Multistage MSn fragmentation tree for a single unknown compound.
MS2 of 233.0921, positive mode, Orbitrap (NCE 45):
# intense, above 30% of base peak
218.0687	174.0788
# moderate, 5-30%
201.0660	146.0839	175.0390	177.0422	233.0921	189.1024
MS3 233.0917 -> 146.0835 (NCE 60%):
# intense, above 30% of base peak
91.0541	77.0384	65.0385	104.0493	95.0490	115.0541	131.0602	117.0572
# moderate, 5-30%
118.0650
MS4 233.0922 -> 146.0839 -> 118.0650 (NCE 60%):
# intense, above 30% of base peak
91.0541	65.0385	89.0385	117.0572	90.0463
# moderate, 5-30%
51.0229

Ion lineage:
C12H13N2O3+ -(C3H3O3)-> C9H10N2+ -(CH2N)-> C8H8N+
adduct: [M+H]+
formula: C12H12N2O3
smiles: COc1ccc(C(=O)O)cc1-c1ccn(C)n1
name: 4-methoxy-3-(1-methyl-1H-pyrazol-3-yl)benzoic acid
